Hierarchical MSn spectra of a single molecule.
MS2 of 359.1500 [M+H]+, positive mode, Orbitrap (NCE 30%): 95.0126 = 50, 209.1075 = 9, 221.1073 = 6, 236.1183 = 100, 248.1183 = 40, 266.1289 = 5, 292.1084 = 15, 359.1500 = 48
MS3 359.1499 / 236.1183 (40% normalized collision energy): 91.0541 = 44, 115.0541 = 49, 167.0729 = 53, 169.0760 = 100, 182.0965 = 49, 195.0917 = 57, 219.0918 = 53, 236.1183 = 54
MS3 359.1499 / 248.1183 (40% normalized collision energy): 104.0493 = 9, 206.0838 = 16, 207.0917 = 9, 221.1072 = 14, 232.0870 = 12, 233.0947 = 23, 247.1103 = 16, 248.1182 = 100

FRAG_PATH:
C21H19N4O2+, minus C6H5NO2 gives C15H14N3+
C21H19N4O2+, minus C5H5NO2 gives C16H14N3+
FORMULA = C21H18N4O2
SMILES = Cc1ccccc1-n1nc2c(c1-n1cccc1)CN(C(=O)c1ccco1)C2
